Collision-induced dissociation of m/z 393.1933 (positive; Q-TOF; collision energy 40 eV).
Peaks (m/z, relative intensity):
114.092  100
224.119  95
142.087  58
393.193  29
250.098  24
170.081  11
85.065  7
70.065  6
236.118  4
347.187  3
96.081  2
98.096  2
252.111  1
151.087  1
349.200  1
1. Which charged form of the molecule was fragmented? [M+H]+
2. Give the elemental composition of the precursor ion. C22H25N4O3+
3. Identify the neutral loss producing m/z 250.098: C7H13NO2
4. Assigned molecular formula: C22H24N4O3
5. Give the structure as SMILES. Cn1c(-c2ccc(NC(=O)CN3CCCCC(O)C3=O)cc2)nc2ccccc21
